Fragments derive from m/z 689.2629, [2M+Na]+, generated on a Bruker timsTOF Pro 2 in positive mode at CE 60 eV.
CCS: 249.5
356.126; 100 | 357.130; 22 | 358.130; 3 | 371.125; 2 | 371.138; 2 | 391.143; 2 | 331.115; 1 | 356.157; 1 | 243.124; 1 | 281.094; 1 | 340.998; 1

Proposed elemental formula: C21H19NO3. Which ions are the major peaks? 356.126 C21H19NNaO3+. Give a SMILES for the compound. Cc1c(-c2ccccc2)oc2c(C(=O)N3CCCC3)cccc2c1=O.
